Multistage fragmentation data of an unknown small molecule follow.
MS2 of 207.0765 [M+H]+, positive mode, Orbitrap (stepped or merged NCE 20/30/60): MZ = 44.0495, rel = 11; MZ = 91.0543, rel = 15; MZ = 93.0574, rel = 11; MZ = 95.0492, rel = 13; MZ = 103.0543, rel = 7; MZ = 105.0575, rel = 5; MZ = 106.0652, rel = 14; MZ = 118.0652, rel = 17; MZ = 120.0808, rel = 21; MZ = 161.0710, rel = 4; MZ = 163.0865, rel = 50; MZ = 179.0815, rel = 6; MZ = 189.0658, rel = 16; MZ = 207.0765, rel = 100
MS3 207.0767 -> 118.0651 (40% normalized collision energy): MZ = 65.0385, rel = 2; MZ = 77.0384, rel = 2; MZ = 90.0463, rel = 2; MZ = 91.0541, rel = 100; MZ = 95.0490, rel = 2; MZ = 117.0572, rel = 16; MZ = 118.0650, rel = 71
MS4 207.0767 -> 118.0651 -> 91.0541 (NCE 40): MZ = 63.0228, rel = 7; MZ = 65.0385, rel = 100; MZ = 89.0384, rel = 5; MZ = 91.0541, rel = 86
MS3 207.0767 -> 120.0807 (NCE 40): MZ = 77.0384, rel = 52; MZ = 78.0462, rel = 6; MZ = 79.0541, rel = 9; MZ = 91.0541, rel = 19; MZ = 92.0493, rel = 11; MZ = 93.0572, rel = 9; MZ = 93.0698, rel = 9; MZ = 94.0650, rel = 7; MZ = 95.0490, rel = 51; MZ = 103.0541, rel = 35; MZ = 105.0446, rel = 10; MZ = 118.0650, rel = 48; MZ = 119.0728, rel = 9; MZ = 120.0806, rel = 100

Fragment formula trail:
C10H11N2O3+ -(C2H3NO3)-> C8H8N+ -(CHN)-> C7H7+
C10H11N2O3+ -(C2HNO3)-> C8H10N+
Q: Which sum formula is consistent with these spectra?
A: C10H10N2O3
Q: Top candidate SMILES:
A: O=C(O)c1ccc(N2CCNC2=O)cc1
Q: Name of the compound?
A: 4-(2-oxoimidazolidin-1-yl)benzoic acid
